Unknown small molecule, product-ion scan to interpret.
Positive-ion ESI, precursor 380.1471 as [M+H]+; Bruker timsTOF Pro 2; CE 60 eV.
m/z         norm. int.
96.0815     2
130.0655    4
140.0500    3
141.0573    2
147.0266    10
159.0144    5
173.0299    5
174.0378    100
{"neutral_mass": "379.1388", "precursor_ion": "C18H26N3O2S2+", "formula": "C18H25N3O2S2", "smiles": "CCNCC1CCN(S(=O)(=O)c2cccc(-c3nc(C)cs3)c2)CC1"}
